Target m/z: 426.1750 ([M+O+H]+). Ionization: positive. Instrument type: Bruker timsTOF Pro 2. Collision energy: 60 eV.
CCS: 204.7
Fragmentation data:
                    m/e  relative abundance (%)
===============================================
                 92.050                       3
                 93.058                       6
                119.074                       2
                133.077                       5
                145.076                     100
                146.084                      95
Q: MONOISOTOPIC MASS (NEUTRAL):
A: 409.1726
Q: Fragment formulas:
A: 145.076 C9H9N2+; 133.077 C8H9N2+
Q: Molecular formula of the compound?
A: C19H22F3N5O2
Q: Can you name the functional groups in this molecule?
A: methoxy, tertiary amine, pyridine, piperidine, imidazole, trifluoromethyl
Q: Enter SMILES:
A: COC1(c2nc(CC(F)(F)F)no2)CCN(Cc2cnc3ccc(C)cn23)CC1
